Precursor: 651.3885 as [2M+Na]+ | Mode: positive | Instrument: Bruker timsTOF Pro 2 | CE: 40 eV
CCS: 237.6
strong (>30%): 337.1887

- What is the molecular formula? C19H26N2O2
